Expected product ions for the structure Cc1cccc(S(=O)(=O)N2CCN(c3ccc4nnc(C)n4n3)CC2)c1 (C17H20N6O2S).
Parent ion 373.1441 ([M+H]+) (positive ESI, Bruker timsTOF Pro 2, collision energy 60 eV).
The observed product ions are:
217.120 19
190.109 47
189.094 8
188.093 6
176.093 72
162.078 68
161.082 8
149.082 9
148.078 14
135.067 100
134.072 8
134.059 7
122.075 11
121.075 22
120.069 5
120.056 5
108.065 11
107.061 8
106.053 5
91.055 9
CCS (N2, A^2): 186.8
